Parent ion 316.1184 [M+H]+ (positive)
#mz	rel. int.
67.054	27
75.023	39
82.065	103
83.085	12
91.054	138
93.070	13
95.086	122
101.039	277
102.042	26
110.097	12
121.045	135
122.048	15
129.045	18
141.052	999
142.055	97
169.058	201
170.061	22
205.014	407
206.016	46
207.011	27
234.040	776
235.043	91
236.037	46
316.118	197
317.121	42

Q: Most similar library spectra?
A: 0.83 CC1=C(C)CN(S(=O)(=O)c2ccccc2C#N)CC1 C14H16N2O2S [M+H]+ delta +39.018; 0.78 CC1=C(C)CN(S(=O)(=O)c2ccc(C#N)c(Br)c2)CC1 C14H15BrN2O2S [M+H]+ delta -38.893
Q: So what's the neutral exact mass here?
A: 315.1105
Q: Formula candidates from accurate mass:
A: C15H19F2NO2S (+2.1 ppm), C9H21N3O7S (+3.5 ppm), C15H16F3NO3 (+9.2 ppm); 47 CHNOPSFCl formulas within 10 ppm
Q: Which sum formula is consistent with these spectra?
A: C15H19F2NO2S
Q: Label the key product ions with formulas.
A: 234.040 C9H10F2NO2S+; 205.014 C8H7F2O2S+; 141.052 C8H7F2+; 101.039 C8H5+; 91.054 C7H7+
Q: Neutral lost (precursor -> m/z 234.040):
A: C6H10
Q: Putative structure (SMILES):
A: CC(F)(F)c1ccc(S(=O)(=O)N2CCC3CCCC32)cc1
Q: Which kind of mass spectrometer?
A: Bruker timsTOF Pro 2
Q: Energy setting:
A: 20/40/60 eV combined
Q: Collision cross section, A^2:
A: 167.4
